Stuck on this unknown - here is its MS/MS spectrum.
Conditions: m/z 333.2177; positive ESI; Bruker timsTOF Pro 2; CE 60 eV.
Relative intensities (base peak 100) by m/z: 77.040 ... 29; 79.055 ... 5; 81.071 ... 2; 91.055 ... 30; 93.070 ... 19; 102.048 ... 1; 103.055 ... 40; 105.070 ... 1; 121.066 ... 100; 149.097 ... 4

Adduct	[M+H]+
Neutral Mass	332.2100
Precursor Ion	C19H29N2O3+
Fragments	121.066 C8H9O+, 103.055 C8H7+, 93.070 C7H9+, 91.055 C7H7+, 77.040 C6H5+
Formula	C19H28N2O3
Rdbe	7
Groups	urea, benzene ring
Smiles	C(=O)(NC1CCOC(C2CC2)C1)NC(C)c1ccc(OCC)cc1
